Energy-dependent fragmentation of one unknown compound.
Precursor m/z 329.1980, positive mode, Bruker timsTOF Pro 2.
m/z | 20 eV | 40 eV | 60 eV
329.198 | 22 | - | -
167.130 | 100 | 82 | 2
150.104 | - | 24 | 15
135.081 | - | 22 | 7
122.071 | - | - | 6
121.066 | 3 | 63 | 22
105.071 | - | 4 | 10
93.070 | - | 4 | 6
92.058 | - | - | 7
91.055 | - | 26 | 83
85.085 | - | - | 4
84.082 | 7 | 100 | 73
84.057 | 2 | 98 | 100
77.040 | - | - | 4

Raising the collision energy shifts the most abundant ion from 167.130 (C8H15N4+) to 84.057 (C3H6N3+).
ADDUCT: [M+H]+
FRAGMENTS: 167.130 C8H15N4+; 150.104 C8H12N3+; 135.081 C9H11O+; 121.066 C8H9O+; 91.055 C7H7+; 84.082 C5H10N+; 84.057 C3H6N3+
FORMULA: C18H24N4O2
NAME: 3-(2-methoxyphenyl)-1-[2-(5-methyl-1H-1,2,4-triazol-3-yl)piperidin-1-yl]propan-1-one
SMILES: COc1ccccc1CCC(=O)N1CCCCC1c1n[nH]c(C)n1
